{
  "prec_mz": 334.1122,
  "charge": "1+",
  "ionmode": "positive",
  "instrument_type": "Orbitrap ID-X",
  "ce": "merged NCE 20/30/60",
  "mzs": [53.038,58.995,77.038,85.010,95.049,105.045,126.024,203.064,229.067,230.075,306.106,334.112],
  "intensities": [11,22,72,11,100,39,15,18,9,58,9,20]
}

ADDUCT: [M]+
PRECURSOR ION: C18H16N5S+
FRAGMENTS: 77.038 C6H5+
DIAGNOSTIC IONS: 77.038 = phenyl
FORMULA: C18H16N5S+
CLASS: Azoles / Tetrazoles
SMILES: Cc1nc(-[n+]2nc(-c3ccccc3)nn2-c2ccccc2)sc1C
NAME: Thiazolyl Blue cation
